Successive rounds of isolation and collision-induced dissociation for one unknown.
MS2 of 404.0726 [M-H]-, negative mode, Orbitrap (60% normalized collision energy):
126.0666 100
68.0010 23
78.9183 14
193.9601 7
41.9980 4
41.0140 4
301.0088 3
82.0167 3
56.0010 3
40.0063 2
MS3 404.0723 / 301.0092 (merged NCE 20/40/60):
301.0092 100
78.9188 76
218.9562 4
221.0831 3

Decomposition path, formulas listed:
C17H19BrN5O2-, minus C4H9NO2 gives C13H10BrN4-
Formula	C17H20BrN5O2
Smiles	CN(C)Cc1nc(C(C)(C)NC(=O)c2cc3ccc(Br)cc3[nH]2)no1
